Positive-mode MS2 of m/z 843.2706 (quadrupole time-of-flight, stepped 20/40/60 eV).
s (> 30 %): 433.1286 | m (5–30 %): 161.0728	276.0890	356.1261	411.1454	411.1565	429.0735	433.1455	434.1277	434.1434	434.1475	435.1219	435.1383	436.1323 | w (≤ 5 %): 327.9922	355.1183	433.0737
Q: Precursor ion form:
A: [2M+Na]+
Q: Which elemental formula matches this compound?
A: C21H22N4O3S
Q: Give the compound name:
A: 4-(2-{[3-(2-methylpropyl)-4-oxo-3,4-dihydroquinazolin-2-yl]sulfanyl}acetamido)benzamide
Q: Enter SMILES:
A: CC(C)Cn1c(SCC(=O)Nc2ccc(C(N)=O)cc2)nc2ccccc2c1=O
